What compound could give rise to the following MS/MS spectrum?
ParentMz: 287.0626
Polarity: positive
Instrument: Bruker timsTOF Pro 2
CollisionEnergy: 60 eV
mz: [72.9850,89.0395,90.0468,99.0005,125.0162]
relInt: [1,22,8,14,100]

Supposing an [M+H]+ ion, M works out to 287.0626 - 1.0073 = 286.0553 Da.
Elemental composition C12H15ClN2O2S (+3.7 ppm, RDBE 6), picked from 52 formulas within 10 ppm.
Explaining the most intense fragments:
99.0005 C3H3N2S+, loss of C9H13ClO2
90.0468 C7H6+, loss of C5H10ClN2O2S
89.0395 C7H5+, loss of C5H11ClN2O2S
Formula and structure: C12H15ClN2O2S; CNC(=O)NC(=O)C(C)SCc1ccccc1Cl
